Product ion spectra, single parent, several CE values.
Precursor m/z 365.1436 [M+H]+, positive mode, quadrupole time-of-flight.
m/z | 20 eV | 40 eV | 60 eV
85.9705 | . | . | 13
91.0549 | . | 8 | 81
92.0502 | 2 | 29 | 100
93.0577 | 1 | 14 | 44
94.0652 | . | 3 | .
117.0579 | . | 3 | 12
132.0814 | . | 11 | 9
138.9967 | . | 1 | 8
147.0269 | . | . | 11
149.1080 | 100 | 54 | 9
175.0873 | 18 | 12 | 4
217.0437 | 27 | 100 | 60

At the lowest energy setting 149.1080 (C9H13N2+) is the base peak; at the highest, 92.0502 (C6H6N+) is.
FRAGMENTS	217.0437 C11H9N2OS+, 175.0873 C10H11N2O+, 149.1080 C9H13N2+, 132.0814 C9H10N+, 117.0579 C8H7N+, 93.0577 C6H7N+, 92.0502 C6H6N+, 91.0549 C7H7+
FORMULA	C20H20N4OS
SMILES	O=C(Nc1ncc(Cc2ccccc2)s1)N(Cc1ccccn1)C1CC1
